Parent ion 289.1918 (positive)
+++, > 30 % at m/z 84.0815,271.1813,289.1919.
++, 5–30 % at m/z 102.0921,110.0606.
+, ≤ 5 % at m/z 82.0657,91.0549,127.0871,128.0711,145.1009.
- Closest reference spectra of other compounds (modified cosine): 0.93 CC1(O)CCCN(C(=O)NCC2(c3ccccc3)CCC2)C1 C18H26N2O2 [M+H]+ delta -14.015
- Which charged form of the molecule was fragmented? [M+H]+
- From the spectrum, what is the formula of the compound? C17H24N2O2
- Calculated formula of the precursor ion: C17H25N2O2+
- Note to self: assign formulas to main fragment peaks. 271.1813 C17H23N2O+, 102.0921 C5H12NO+, 84.0815 C5H10N+
- Inferred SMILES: CC1(O)CCN(C(=O)NCC2CC(c3ccccc3)C2)C1
- Instrument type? Bruker timsTOF Pro 2
- CE: 20 eV
- CCS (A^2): 169.3
